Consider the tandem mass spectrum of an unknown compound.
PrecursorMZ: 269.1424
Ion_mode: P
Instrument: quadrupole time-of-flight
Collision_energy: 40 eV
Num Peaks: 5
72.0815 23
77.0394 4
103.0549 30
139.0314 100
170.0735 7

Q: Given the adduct [M+H]+, what is the neutral mass? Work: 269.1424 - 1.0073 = 268.1351 Da.
The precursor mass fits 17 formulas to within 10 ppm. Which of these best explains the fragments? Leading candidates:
C9H18F2N4O3 +1.6 ppm, 100%
C12H20N4OS -2.5 ppm, 100%
C14H21ClN2O +3.3 ppm, 100%
C13H21N2O2P +3.9 ppm, 100%
C12H17FN4O2 +5.9 ppm, 100%
Both C14H21ClN2O and C9H18F2N4O3 annotate the same product ions, yet the formula is C14H21ClN2O (+3.3 ppm, RDBE 5).
Candidate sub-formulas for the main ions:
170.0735 C9H13ClN+, loss of C5H9NO
139.0314 C8H8Cl+, loss of C6H14N2O
103.0549 C8H7+, loss of C6H15ClN2O
77.0394 C6H5+, loss of C8H17ClN2O; phenyl
72.0815 C4H10N+, loss of C10H12ClNO; valine immonium
Here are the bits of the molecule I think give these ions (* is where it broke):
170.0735 *N(C)CCc1ccc(Cl)cc1
139.0314 *CCc1ccc(Cl)cc1
103.0549 *CCc1ccc(*)cc1
77.0394 *c1ccc(*)cc1
These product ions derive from CC(C)C(N)C(=O)N(C)CCc1ccc(Cl)cc1, molecular formula C14H21ClN2O.
Exact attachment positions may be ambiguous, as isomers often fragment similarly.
